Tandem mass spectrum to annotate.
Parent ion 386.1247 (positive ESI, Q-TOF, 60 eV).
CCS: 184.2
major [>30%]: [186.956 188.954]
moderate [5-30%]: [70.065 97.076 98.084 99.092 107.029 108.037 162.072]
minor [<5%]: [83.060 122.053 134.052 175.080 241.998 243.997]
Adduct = [M+H]+
Formula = C17H25BrFN3O
Smiles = CCC(C)NC(=O)CN1CCN(Cc2ccc(Br)cc2F)CC1
